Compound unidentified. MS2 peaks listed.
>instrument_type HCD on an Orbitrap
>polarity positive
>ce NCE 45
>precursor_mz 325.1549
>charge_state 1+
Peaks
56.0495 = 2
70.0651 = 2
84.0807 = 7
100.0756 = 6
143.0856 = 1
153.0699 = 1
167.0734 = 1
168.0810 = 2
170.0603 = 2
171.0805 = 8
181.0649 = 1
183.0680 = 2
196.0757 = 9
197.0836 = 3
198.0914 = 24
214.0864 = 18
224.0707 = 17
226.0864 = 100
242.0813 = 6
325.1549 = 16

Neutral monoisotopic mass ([M+H]+): 325.1549 - 1.0073 = 324.1476 Da
5 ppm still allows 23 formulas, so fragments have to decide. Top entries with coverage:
C10H22FN6O3P +0.4 ppm, 99%
C19H20N2O3 +0.7 ppm, 100%
C9H18F2N8O3 +1.9 ppm, 97%
Rather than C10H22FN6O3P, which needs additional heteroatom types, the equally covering C19H20N2O3 is selected (+0.7 ppm, RDBE 11).
Fragment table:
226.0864 C14H12NO2+, loss of C5H9NO
224.0707 C14H10NO2+, loss of C5H11NO
198.0914 C13H12NO+, loss of C6H9NO2
197.0836 C13H11NO+, loss of C6H10NO2
196.0757 C13H10NO+, loss of C6H11NO2
100.0756 C5H10NO+, loss of C14H11NO2
84.0807 C5H10N+, loss of C14H11NO3
Explained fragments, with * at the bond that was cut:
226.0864 *C(=O)c1cncc(-c2ccc3c(c2)CCO3)c1
224.0707 *C(=O)c1cncc(-c2ccc3c(c2)CCO3)c1
198.0914 *c1cncc(-c2ccc3c(c2)CCO3)c1
197.0836 *c1cncc(-c2ccc3c(c2)CCO3)c1
Annotation: O=C(c1cncc(-c2ccc3c(c2)CCO3)c1)N1CCCC1CO, C19H20N2O3
